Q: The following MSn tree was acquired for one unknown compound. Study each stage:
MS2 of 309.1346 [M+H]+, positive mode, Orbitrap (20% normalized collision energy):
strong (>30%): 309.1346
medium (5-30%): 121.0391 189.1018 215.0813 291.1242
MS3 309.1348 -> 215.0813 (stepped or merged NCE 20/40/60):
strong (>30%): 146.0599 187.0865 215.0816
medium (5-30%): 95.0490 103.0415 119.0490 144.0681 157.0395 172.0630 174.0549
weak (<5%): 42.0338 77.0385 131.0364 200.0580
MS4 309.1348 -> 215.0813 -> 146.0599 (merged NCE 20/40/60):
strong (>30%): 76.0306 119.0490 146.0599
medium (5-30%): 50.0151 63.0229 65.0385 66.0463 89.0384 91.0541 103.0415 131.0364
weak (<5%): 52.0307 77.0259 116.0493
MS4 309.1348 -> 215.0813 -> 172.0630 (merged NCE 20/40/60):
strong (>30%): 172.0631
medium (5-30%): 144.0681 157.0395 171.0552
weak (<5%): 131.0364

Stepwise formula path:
C17H17N4O2+ -(C5H6N2)-> C12H11N2O2+ -(C2H3O)-> C10H8N2O+
{"formula": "C17H16N4O2", "name": "EiM08-38451", "smiles": "c1(OC)ccc(-c2cc(C(=O)Nc3ccccn3)n(C)n2)cc1"}
